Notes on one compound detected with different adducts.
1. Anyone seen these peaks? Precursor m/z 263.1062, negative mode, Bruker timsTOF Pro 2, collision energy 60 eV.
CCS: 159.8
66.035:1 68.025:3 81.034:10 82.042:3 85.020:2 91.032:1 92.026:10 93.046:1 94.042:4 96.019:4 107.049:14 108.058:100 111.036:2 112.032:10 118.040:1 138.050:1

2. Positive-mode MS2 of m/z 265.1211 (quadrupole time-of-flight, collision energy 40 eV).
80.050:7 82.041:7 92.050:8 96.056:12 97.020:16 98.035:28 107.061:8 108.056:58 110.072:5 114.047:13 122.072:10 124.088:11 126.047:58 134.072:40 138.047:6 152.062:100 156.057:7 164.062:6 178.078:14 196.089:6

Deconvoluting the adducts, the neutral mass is 264.1135 from 263.1062 as [M-H]-; 264.1138 from 265.1211 as [M+H]+.
Q: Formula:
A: C11H13FN6O
Q: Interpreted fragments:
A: from the [M+H]+ precursor, 152.062 C7H7FN3+, 134.072 C7H8N3+, 126.047 C5H5FN3+, 98.035 C3H4N3O+, 97.020 C4H2FN2+
Q: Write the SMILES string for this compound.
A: Fc1cnc(NCC2CCC(c3ncn[nH]3)O2)nc1
